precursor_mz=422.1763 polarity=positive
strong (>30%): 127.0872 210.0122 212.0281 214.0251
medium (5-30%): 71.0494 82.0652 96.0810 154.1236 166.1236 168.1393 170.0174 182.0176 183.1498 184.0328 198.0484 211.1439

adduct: [M+H]+
formula: C20H25ClFN5O2
rdbe: 10
groups: amide; primary amine; benzene ring; piperidine; aryl fluoride; aryl chloride
smiles: Cc1c(C(=O)N2CCC(C3OCCCC3N)CC2)nnn1-c1ccc(F)c(Cl)c1
name: 2-{1-[1-(3-chloro-4-fluorophenyl)-5-methyl-1H-1,2,3-triazole-4-carbonyl]piperidin-4-yl}oxan-3-amine
instrument: Bruker timsTOF Pro 2
collision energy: 40 eV
ccs: 203.9
